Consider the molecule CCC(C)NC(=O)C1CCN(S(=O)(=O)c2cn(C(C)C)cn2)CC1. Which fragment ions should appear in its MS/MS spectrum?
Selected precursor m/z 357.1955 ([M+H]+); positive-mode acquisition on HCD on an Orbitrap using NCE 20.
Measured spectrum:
faint (0-5%)	247.112
moderate (5-30%)	284.107,256.111,111.091
intense (30-100%)	357.195
